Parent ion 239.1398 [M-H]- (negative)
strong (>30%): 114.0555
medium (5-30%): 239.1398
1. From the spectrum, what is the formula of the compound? C12H20N2O3
2. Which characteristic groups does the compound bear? carboxylic acid, urea, pyrrolidine
3. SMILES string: O=C(O)C1CCCN1C(=O)NC1CCCCC1
4. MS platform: Orbitrap ID-X
5. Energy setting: 15% (normalized)
